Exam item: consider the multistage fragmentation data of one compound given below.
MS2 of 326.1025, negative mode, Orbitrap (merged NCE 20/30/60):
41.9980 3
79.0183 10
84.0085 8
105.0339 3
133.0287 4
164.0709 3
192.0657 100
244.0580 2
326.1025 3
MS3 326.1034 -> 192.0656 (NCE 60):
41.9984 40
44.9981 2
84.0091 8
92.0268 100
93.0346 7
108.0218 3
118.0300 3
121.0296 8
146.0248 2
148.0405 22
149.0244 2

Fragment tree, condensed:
C18H16NO5- -(C8H6O2)-> C10H10NO3-
Q: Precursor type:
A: [M-H]-
Q: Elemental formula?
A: C18H17NO5
Q: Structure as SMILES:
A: COc1cccc(C(=O)NCC(O)c2ccc(-c3ccco3)o2)c1
